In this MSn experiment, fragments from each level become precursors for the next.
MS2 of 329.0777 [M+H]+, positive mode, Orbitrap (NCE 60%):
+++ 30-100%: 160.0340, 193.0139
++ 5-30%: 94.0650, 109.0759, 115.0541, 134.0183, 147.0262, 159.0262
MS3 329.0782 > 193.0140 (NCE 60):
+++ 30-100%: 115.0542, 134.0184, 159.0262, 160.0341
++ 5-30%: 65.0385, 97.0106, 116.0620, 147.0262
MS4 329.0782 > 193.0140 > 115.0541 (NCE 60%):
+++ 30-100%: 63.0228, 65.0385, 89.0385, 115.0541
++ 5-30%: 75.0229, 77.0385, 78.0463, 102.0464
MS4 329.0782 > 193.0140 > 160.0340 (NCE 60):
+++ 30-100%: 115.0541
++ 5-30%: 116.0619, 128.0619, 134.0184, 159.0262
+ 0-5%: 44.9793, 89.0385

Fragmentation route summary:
C17H17N2OS2+ -(C7H8N2O)-> C10H9S2+ -(HS)-> C10H8S+
Formula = C17H16N2OS2
Smiles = O=C(NCCc1ccc(-c2cccs2)s1)Nc1ccccc1
Name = 3-(2-{[2,2'-bithiophene]-5-yl}ethyl)-1-phenylurea
